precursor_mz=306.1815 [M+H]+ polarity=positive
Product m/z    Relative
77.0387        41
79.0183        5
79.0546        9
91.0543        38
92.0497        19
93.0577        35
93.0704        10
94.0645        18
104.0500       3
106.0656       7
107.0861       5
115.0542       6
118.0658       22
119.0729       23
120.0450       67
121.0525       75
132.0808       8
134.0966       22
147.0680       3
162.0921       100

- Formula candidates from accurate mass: C16H23N3O3 (+0.9 ppm), C13H24FN3O4 (-2.8 ppm), C10H24N7O2P (+4.3 ppm), C16H23F4N (-8.0 ppm); 15 CHNOPSFCl formulas within 10 ppm
- Molecular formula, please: C16H23N3O3
- Key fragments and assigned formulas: 162.0921 C10H12NO+, 121.0525 C7H7NO+, 120.0450 C7H6NO+
- SMILES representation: Cc1cc(C(=O)N2CCCC(O)(C(N)=O)C2)c(C)n1C1CC1
- What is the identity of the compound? 1-(1-cyclopropyl-2,5-dimethyl-1H-pyrrole-3-carbonyl)-3-hydroxypiperidine-3-carboxamide
- Instrument: Bruker timsTOF Pro 2
- Energy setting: 60 eV
- CCS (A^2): 171.3
